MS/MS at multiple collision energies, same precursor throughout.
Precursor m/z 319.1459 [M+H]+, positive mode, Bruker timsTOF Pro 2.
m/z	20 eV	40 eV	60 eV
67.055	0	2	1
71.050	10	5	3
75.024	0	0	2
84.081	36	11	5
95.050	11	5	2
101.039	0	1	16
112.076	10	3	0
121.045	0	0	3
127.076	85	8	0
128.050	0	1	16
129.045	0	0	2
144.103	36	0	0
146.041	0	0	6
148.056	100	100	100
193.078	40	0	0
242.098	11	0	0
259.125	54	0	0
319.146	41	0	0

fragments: 259.125 C15H16FN2O+, 242.098 C15H13FNO+, 193.078 C10H10FN2O+, 148.056 C9H7FN+, 144.103 C7H14NO2+, 128.050 C9H6N+, 127.076 C7H11O2+, 112.076 C6H10NO+
formula: C17H19FN2O3
smiles: COC(=O)C(C)(NC(=O)Cc1c[nH]c2cc(F)ccc12)C1CC1
